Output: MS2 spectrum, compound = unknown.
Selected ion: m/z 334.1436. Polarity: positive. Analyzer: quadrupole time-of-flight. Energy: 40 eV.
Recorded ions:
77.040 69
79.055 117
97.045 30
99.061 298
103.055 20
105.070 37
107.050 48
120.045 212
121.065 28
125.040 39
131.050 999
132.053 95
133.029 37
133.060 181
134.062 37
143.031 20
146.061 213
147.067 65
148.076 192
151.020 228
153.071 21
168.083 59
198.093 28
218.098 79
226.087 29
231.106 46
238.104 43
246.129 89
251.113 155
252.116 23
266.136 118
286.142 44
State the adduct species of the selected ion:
[M+H]+
Formula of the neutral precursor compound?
C16H19F4NO2
SMILES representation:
CCOc1ccccc1C(F)(F)C(=O)NCC1CCC(F)(F)C1
